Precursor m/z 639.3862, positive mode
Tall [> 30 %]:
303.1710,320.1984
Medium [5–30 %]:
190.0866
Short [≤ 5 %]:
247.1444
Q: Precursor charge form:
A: [2M+H]+
Q: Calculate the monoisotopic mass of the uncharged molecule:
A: 319.1896
Q: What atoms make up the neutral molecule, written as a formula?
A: C17H25N3O3
Q: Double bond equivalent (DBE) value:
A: 7
Q: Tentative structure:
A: NCC1CN(C(=O)c2cccc(C(=O)NCCC)c2)CCCO1
Q: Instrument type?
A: Bruker timsTOF Pro 2
Q: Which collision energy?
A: 20/40/60 eV combined
Q: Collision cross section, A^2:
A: 240.9
